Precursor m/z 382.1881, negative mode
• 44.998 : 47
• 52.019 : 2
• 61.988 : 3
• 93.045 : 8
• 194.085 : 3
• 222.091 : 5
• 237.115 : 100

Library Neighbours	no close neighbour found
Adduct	[M+HCOO]-
Formula	C19H23N5O
Fragments	237.115 C14H13N4-; 222.091 C13H10N4-
Smiles	CCCCNC(=O)Cc1c(C)nc2nc(-c3ccccc3)nn2c1C
Name	N-BUTYL-2-{5,7-DIMETHYL-2-PHENYL-[1,2,4]TRIAZOLO[1,5-A]PYRIMIDIN-6-YL}ACETAMIDE
Instrument	Orbitrap ID-X
Collision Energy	NCE 60%
